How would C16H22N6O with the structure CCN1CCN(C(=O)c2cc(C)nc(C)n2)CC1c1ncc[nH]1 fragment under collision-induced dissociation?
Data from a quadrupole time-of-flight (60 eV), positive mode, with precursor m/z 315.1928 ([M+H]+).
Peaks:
| m/z | rel. int. |
|---|---|
| 68.050 | 3 |
| 69.045 | 4 |
| 83.060 | 10 |
| 97.077 | 100 |
| 107.061 | 4 |
| 111.092 | 4 |
| 112.100 | 63 |
CCS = 173.7
